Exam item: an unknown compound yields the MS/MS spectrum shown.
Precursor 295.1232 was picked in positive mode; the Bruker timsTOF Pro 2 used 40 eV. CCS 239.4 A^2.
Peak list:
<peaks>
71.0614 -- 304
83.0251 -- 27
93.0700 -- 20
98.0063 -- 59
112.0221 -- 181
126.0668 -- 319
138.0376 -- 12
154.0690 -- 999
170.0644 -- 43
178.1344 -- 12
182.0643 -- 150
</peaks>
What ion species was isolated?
[M+H]+
Neutral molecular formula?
C13H18N4O2S
Structure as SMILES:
CC1CCc2c(sc(=O)n2Cc2nc(N(C)C)no2)C1
